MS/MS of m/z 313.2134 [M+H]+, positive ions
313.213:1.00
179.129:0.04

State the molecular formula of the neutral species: C17H24N6. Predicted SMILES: Cc1cc(N2CCN(Cc3ccncc3)CC2)nc(N(C)C)n1. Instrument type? Orbitrap ID-X. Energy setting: NCE 20%.
